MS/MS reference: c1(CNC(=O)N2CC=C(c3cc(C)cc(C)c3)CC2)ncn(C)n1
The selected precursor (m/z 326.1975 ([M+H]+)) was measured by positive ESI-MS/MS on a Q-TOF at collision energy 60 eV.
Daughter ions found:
141.071 100% (C11H9+) | 156.094 65% (C12H12+) | 96.056 55% (C4H6N3+) | 155.086 30% (C12H11+) | 128.063 25% (C10H8+) | 143.086 17% (C11H11+) | 115.055 13% (C9H7+) | 130.077 6% (C10H10+) | 127.055 6% (C10H7+) | 119.086 5% | 105.070 5% (C8H9+) | 153.071 4% (C12H9+) | 154.077 4% (C12H10+) | 145.102 3% (C11H13+) | 69.045 3% (C3H5N2+) | 185.097 3% (C13H13O+)
